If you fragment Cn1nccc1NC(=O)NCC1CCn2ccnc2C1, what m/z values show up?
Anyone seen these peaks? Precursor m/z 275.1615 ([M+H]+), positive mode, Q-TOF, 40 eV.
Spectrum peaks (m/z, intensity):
strong (>30%): 178.0982
medium (5-30%): 121.0767 122.0844 124.0514 135.0928 152.1196
weak (<5%): 98.0716
